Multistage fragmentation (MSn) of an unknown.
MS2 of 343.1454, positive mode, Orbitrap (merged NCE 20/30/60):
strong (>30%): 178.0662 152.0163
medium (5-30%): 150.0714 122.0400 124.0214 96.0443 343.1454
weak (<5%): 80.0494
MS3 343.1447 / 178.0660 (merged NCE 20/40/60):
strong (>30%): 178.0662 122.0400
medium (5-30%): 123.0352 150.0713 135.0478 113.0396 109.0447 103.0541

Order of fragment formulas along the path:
C19H20FN2O3+, minus C9H11NO2 gives C10H9FNO+
1. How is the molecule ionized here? [M+H]+
2. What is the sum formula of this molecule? C19H19FN2O3
3. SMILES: Cc1ccccc1OCC(=O)NC1CC(=O)N(c2ccc(F)cc2)C1
